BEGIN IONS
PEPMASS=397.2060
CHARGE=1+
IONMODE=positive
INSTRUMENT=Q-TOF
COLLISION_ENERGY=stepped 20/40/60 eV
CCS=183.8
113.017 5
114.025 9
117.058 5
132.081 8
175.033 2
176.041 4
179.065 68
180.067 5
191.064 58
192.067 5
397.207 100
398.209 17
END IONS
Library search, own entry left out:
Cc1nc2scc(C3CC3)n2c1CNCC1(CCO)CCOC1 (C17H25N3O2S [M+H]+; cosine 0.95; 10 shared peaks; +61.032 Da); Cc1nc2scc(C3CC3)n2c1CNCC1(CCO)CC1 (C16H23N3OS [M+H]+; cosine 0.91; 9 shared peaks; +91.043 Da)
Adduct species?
[M+H]+
Neutral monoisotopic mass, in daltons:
396.1984
Molecular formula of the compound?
C22H28N4OS
What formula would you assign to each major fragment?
191.064 C10H11N2S+; 179.065 C9H11N2S+; 132.081 C9H10N+
Present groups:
secondary amine, tertiary amine, benzene ring, morpholine, imidazole, thiazole
Please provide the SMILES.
Cc1nc2scc(C3CC3)n2c1CNCc1ccc(CN2CCOCC2)cc1
